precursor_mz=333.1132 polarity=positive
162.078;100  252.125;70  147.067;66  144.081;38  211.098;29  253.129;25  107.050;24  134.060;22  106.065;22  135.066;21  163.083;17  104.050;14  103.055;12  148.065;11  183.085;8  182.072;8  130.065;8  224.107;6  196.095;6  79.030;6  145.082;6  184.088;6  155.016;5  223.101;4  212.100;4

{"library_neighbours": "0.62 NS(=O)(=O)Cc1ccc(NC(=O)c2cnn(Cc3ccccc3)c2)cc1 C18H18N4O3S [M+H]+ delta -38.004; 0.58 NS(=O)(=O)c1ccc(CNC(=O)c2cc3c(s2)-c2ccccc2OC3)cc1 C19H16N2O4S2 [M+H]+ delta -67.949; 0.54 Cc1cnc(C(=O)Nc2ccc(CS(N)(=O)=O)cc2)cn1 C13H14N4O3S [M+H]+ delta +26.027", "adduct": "[M+H]+", "formula": "C14H16N6O2S", "smiles": "c1cc(NCCc2ccc(S(N)(=O)=O)cc2)nn2nc(C)nc12", "instrument": "Bruker timsTOF Pro 2", "collision_energy": "40 eV", "ccs": "163.9"}
